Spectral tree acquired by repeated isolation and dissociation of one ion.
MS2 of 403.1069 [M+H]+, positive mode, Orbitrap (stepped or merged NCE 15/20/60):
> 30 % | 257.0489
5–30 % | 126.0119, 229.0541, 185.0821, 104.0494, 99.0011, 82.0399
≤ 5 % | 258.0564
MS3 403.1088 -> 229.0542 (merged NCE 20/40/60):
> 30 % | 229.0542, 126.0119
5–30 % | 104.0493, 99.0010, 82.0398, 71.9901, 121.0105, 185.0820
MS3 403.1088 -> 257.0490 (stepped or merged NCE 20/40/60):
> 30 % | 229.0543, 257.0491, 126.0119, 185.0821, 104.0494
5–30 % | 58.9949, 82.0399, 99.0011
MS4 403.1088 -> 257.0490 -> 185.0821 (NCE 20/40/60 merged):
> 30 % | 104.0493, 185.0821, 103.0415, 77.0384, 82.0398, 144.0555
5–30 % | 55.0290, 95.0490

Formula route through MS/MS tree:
C19H15N8OS+ -(C8H6N4O)-> C11H9N4S+
C19H15N8OS+ -(C7H6N4)-> C12H9N4OS+ -(C2OS)-> C10H9N4+
FORMULA: C19H14N8OS
SMILES: O=c1cc(CSc2nnnn2-c2ccccc2)nc2nc(-c3ccccc3)[nH]n12
